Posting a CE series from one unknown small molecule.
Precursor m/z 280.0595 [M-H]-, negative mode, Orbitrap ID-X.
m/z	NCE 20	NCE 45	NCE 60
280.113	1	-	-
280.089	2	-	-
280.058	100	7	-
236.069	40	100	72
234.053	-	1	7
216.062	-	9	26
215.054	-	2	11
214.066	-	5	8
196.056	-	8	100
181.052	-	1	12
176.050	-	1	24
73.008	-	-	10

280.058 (C14H9F3NO2-) dominates at low energy and 196.056 (C13H7FN-) at high energy.
- Molecular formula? C14H10F3NO2
- Give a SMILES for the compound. O=C(O)c1ccc(Nc2ccc(C(F)(F)F)cc2)cc1
